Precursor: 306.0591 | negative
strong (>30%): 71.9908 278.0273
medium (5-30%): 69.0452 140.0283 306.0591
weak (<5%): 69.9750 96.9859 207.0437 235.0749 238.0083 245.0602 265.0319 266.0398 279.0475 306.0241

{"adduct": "[M-H]-", "neutral_mass": "307.0658", "candidate_formulas": "C13H14ClN5S (+1.7 ppm), C9H19ClFNO5S (+2.4 ppm), C7H18FN3O5S2 (-2.7 ppm), C15H14FNO3S (-4.8 ppm); 30 CHNOPSFCl formulas within 5 ppm", "formula": "C13H14ClN5S", "smiles": "CCn1c(CNc2ccc(Cl)cc2)nnc1SCC#N", "instrument": "Orbitrap ID-X", "collision_energy": "NCE 20"}
